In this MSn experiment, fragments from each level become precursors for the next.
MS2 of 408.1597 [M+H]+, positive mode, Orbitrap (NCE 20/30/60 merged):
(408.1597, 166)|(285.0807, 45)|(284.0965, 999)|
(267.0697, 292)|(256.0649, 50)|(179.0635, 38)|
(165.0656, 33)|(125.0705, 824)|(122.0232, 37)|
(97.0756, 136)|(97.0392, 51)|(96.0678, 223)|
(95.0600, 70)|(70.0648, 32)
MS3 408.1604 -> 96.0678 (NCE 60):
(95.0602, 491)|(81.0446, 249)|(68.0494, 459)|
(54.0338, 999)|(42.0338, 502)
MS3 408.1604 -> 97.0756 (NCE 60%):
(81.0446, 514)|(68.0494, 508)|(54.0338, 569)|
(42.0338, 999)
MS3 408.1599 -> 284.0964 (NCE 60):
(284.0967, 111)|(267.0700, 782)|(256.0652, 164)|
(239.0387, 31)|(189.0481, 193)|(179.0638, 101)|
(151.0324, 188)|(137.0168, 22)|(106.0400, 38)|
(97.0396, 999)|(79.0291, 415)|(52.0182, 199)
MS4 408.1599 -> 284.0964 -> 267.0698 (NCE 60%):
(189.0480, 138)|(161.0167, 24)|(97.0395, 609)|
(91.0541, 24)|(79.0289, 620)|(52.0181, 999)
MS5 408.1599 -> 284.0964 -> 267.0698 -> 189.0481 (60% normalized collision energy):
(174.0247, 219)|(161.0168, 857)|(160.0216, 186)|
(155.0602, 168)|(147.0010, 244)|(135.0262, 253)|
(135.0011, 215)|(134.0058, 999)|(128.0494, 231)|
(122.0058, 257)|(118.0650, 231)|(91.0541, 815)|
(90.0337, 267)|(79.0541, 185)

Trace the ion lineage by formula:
C20H22N7OS+ -(C15H14N5OS)-> C5H8N2+
C20H22N7OS+ -(C15H13N5OS)-> C5H9N2+
C20H22N7OS+ -(C6H8N2O)-> C14H14N5S+ -(H3N)-> C14H11N4S+ -(C4H2N2)-> C10H9N2S+
Formula: C20H21N7OS
Smiles: C(CO)(Nc1nc(-c2cnccn2)nc2sc3c(c12)CCCC3)c1cnn(C)c1
